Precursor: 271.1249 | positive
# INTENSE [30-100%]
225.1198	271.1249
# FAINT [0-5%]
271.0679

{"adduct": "[M+H]+", "neutral_mass": "270.1180", "formula": "C13H16F2N2O2", "smiles": "CC(C(=O)O)N1CCN(c2cc(F)ccc2F)CC1", "instrument": "Orbitrap ID-X", "collision_energy": "20% (normalized)"}
